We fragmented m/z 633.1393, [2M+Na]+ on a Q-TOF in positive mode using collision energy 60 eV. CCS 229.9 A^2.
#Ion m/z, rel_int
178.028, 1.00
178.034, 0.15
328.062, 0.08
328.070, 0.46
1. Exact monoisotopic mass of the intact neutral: 305.0747
2. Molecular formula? C13H12FN5OS
